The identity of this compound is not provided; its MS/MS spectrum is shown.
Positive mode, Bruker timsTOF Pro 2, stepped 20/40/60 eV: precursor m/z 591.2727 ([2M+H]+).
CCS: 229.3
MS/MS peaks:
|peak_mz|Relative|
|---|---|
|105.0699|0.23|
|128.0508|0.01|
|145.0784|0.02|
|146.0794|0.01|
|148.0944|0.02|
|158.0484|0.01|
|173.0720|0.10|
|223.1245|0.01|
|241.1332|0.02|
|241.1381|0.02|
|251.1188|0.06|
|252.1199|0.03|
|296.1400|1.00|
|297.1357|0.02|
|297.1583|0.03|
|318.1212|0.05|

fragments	296.1400 C17H18N3O2+; 173.0720 C10H9N2O+; 105.0699 C8H9+
formula	C17H17N3O2
rdbe	11
groups	benzene ring
name	3-{3-[(4-methylphenyl)methyl]-1,2,4-oxadiazol-5-yl}-4,5,6,7-tetrahydro-1,2-benzoxazole
smiles	Cc1ccc(Cc2noc(-c3noc4c3CCCC4)n2)cc1
